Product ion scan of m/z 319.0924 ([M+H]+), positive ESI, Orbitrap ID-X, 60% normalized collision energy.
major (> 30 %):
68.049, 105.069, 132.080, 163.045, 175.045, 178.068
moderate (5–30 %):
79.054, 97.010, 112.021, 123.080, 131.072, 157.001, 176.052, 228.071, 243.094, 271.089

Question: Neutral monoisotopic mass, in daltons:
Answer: 318.0861
Question: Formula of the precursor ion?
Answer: C16H19N2OS2+
Question: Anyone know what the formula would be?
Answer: C16H18N2OS2
Question: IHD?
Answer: 9
Question: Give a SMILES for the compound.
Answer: CSc1nc2c(c(=O)n1-c1cc(C)cc(C)c1)SC(C)C2
